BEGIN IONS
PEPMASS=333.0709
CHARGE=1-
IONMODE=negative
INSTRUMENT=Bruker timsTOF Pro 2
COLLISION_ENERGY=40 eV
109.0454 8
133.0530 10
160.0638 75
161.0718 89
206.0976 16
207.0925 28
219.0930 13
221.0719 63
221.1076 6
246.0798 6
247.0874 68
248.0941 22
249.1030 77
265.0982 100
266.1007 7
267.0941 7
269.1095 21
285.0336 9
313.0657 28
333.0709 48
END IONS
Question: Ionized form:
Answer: [M-H]-
Question: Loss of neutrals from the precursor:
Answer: FH (hydrogen fluoride) to 313.0657
Question: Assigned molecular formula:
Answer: C16H15FN2O3S
Question: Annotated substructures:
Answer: lactam, aniline nitrogen, sulfonamide, benzene ring, aryl fluoride
Question: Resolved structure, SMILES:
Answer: Cc1ccc(S(=O)(=O)Nc2ccc3c(c2)CCC(=O)N3)c(F)c1
Question: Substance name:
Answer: 2-fluoro-4-methyl-N-(2-oxo-1,2,3,4-tetrahydroquinolin-6-yl)benzene-1-sulfonamide
